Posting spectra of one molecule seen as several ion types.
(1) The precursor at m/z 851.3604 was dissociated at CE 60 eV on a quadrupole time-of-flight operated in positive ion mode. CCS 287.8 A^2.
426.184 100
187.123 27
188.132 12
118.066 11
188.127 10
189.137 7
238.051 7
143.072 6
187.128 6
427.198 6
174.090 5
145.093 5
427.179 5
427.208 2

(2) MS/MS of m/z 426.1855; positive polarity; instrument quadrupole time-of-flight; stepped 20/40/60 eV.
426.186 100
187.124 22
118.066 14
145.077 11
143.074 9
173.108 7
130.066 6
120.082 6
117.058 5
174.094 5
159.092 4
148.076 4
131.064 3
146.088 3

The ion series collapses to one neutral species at 425.1766 from 851.3604 as [2M+H]+; 425.1782 from 426.1855 as [M+H]+.
1. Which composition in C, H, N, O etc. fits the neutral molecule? C23H27N3O3S
2. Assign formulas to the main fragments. from the [M+H]+ precursor, 187.124 C12H15N2+; 173.108 C11H13N2+; 145.077 C9H9N2+; 143.074 C10H9N+; 118.066 C8H8N+
3. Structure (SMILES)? c1c(S(=O)(=O)N2CC3CCCN3Cc3ccccc32)ccc2c1CC(C)N2C(C)=O
